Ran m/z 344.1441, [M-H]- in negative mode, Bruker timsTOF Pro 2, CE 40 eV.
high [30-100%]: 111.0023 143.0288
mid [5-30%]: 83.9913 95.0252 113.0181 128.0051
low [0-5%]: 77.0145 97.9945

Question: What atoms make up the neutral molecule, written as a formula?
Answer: C18H23N3O2S
Question: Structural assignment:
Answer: COCc1csc(NC(=O)NCC2CCc3ccccc3CC2)n1
